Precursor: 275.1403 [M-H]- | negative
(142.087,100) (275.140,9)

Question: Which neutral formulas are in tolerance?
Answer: C15H20N2O3 (+0.7 ppm), C13H22F2N2S (+1.4 ppm), C12H21FN2O4 (-3.5 ppm), C10H21ClN6O (+3.8 ppm), C9H21N6O2P (+4.4 ppm); 6 CHNOPSFCl formulas within 5 ppm
Question: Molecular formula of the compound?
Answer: C15H20N2O3
Question: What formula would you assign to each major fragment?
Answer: 142.087 C7H12NO2-
Question: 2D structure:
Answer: Cc1cccc(NC(=O)N2CCCC(CC(=O)O)C2)c1
Question: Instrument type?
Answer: Orbitrap ID-X
Question: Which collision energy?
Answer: stepped or merged NCE 15/20/60
